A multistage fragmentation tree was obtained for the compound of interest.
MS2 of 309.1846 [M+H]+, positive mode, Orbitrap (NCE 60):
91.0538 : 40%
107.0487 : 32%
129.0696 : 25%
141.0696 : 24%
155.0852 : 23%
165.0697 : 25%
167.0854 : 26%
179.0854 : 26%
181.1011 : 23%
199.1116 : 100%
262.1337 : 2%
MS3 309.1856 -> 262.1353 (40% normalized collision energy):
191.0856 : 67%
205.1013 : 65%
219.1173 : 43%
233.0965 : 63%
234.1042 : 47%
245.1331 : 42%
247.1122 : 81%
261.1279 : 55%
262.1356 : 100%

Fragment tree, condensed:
C21H25O2+ -(C2H7O)-> C19H18O+
Formula: C21H24O2
Class: Estrane steroids
Name: Gestrinone
Smiles: C#CC1(O)CCC2C3CCC4=CC(=O)CCC4=C3C=CC21CC
